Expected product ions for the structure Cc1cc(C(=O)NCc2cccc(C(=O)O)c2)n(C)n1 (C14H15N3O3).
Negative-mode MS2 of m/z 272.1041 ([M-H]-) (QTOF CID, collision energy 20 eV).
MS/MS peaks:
95.0617=44 <C5H7N2->
104.0510=28 <C7H6N->
132.0450=7 <C8H6NO->
138.0676=92 <C6H8N3O->
176.0344=3 <C9H6NO3->
213.0908=48
228.1143=100 <C13H14N3O->
272.1046=99 <C14H14N3O3->
CCS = 177.0
